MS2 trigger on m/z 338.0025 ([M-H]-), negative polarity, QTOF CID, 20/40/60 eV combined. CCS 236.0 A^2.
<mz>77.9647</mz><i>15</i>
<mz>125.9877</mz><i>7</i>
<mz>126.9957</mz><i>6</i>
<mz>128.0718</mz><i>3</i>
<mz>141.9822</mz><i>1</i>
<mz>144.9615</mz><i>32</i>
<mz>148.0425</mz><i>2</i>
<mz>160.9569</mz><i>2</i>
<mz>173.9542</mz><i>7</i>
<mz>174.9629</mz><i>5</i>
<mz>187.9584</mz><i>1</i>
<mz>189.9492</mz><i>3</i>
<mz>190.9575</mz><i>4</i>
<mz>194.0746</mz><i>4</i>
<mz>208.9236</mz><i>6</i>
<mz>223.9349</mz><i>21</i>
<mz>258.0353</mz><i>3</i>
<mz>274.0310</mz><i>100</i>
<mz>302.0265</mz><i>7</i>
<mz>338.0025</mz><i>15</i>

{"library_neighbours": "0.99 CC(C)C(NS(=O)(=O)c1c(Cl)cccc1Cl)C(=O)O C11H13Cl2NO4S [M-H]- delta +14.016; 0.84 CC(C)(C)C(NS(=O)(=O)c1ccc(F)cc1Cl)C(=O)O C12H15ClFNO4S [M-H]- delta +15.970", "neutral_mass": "339.0099", "formula": "C12H15Cl2NO4S", "fragments": "302.0265 C12H13ClNO4S-; 274.0310 C11H13ClNO3S-; 258.0353 C11H13ClNO2S-; 223.9349 C6H4Cl2NO2S-; 208.9236 C6H3Cl2O2S-; 174.9629 C6H4ClO2S-; 144.9615 C6H3Cl2-; 77.9647 NO2S-", "smiles": "CC(C)CC(NS(=O)(=O)c1c(Cl)cccc1Cl)C(=O)O"}
